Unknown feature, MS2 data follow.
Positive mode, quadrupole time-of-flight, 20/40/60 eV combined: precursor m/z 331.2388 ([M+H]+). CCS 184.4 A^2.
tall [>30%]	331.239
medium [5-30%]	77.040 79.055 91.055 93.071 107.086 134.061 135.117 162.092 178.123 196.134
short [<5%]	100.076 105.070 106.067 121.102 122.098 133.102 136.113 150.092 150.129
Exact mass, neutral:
330.2307
State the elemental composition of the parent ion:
C20H31N2O2+
Fragment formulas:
196.134 C11H18NO2+, 178.123 C11H16NO+, 162.092 C10H12NO+, 134.061 C8H8NO+, 93.071 C7H9+
Formula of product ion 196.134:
C11H18NO2+
Neutral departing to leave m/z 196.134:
C9H13N
Formula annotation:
C20H30N2O2
Calc. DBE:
7
Which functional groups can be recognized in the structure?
amide, alcohol, piperidine
Which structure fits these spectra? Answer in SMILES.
O=C(c1ccn(C)c1C1CCC1)N1CCC2(CCC(O)CC2)CC1
